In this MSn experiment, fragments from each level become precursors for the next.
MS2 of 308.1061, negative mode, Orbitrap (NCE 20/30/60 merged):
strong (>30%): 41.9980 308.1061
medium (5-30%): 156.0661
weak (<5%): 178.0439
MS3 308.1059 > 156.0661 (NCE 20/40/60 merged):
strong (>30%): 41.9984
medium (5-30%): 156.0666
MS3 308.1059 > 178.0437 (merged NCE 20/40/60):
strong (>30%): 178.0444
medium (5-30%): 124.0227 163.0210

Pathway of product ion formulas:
C16H19ClNO3- -(C9H9Cl)-> C7H10NO3-
C16H19ClNO3- -(C6H10O3)-> C10H9ClN-
Question: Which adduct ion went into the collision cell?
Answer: [M-H]-
Question: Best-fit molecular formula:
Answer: C16H20ClNO3
Question: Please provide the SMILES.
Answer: O=C(NCC1(O)CCOCC1)C1(c2ccc(Cl)cc2)CC1
